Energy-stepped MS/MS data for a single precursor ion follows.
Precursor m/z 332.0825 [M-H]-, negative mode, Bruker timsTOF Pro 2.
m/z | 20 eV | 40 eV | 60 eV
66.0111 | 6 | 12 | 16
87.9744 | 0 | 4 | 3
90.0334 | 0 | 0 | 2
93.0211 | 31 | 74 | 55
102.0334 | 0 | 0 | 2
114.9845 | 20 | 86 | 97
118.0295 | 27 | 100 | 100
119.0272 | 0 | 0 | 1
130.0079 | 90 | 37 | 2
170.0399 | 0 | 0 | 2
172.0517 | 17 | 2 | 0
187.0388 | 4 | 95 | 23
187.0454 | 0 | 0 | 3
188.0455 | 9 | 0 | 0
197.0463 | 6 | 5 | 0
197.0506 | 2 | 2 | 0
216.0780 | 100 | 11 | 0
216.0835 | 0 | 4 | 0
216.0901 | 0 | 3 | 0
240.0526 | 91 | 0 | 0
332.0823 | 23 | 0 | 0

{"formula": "C14H15N5O3S", "name": "3-(4-ethoxyphenyl)-5-[(3-methanesulfinyl-4H-1,2,4-triazol-4-yl)methyl]-1,2,4-oxadiazole", "smiles": "CCOc1ccc(-c2noc(Cn3cnnc3S(C)=O)n2)cc1"}
